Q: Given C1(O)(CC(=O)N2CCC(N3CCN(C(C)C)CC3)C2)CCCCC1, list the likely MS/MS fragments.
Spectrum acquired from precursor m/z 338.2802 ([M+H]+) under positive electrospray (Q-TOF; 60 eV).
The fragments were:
- 78.034	16% "C5H4N+"
- 81.070	35% "C6H9+"
- 83.061	16% "C4H7N2+"
- 87.092	29% "C4H11N2+"
- 95.086	100% "C7H11+"
- 96.045	40% "C5H6NO+"
- 97.077	52% "C5H9N2+"
- 111.092	39% "C6H11N2+"
- 125.108	23% "C7H13N2+"
- 126.115	19% "C7H14N2+"
- 127.114	48% "C8H15O+"
- 129.139	21% "C7H17N2+"
